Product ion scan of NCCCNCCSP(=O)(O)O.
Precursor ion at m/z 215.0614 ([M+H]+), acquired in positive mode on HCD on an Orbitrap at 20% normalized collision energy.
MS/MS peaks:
mz,intensity,formula
58.0650,54,C3H8N+
84.0806,37,C5H10N+
101.1072,29,C5H13N2+
118.0684,94,C5H12NS+
135.0950,999,C5H15N2S+
215.0619,32,C5H16N2O3PS+
